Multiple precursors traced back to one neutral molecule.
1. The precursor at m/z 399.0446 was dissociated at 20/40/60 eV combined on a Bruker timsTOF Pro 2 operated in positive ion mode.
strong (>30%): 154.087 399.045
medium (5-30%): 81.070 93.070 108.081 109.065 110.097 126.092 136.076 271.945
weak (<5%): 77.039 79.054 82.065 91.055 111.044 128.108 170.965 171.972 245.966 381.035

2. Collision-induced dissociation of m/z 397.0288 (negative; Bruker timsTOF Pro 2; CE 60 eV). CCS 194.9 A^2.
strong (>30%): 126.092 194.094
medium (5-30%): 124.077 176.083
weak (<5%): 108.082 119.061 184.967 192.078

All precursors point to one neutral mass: 398.0373 from 399.0446 as [M+H]+, 398.0361 from 397.0288 as [M-H]-.
Q: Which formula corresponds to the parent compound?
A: C16H16Cl2N4O2S
Q: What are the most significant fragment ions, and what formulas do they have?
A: from the [M+H]+ precursor, 271.945 C9H4Cl2N3OS+, 154.087 C8H12NO2+, 136.076 C8H10NO+, 126.092 C7H12NO+, 109.065 C7H9O+
Q: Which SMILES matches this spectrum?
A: O=C(Nc1nnc(-c2cc(Cl)cc(Cl)c2)s1)N1CCC2CCC(O)C21
